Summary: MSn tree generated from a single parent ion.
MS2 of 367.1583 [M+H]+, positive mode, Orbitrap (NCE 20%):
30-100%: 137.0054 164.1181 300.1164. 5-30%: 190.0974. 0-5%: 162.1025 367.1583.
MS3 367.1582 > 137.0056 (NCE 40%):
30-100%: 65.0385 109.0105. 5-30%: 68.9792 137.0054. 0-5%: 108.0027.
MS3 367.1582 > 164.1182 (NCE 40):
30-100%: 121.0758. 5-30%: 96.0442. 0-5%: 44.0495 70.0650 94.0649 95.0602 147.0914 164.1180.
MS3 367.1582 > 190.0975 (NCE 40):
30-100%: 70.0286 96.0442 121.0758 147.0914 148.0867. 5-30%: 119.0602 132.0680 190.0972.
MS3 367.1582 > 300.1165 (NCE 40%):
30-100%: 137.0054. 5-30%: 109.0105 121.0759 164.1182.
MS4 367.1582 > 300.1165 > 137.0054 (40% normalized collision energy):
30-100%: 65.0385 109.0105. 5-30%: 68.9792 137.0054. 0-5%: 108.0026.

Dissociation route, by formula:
C20H23N4OS+ -(C13H18N4)-> C7H5OS+
C20H23N4OS+ -(C11H9NOS)-> C9H14N3+
C20H23N4OS+ -(C10H11NS)-> C10H12N3O+
C20H23N4OS+ -(C4H5N)-> C16H18N3OS+ -(C9H13N3)-> C7H5OS+
formula	C20H22N4OS
smiles	O=C(CC(c1cccs1)n1cccc1)N1CCN(c2ccccn2)CC1
